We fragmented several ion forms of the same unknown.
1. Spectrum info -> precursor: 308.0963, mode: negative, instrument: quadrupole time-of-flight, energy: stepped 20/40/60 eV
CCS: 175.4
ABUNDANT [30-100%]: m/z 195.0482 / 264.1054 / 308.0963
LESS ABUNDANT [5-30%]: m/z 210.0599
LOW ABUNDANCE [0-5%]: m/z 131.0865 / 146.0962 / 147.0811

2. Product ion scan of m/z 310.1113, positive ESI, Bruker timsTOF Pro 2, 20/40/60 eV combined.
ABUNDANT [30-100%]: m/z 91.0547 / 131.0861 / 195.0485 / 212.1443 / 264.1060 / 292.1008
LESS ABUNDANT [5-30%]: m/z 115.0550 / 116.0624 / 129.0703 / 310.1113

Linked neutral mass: 309.1036 from 308.0963 as [M-H]-; 309.1040 from 310.1113 as [M+H]+
Based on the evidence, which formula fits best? C15H19NO4S
Can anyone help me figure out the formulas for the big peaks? from the [M+H]+ precursor, 292.1008 C15H18NO3S+; 264.1060 C14H18NO2S+; 195.0485 C10H11O2S+; 131.0861 C10H11+; 91.0547 C7H7+
Structure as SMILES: O=C(O)C1CCN(S(=O)(=O)c2ccc3c(c2)CCCC3)C1
